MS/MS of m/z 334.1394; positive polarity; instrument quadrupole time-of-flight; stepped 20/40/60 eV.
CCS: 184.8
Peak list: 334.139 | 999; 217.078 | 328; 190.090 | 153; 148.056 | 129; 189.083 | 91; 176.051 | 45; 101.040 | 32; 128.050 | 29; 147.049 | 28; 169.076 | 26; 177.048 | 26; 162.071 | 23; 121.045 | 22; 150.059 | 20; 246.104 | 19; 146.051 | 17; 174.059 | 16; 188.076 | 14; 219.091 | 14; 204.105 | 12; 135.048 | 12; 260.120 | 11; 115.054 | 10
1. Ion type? [M+H]+
2. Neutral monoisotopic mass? 333.1311
3. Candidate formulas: C17H20FN3OS (+3.0 ppm), C13H26ClF2NO2S (-5.9 ppm), C9H19ClF3N7O (+8.9 ppm), C16H19F4NO2 (-9.2 ppm); 54 CHNOPSFCl formulas within 10 ppm
4. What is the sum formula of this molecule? C17H20FN3OS
5. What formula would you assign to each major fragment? 217.078 C12H10FN2O+; 190.090 C11H11FN2+; 189.083 C11H10FN2+; 176.051 C10H7FNO+; 148.056 C9H7FN+
6. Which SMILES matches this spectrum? Cc1cc(C)n(-c2ccc(C(=O)N3CCCSCC3)cc2F)n1
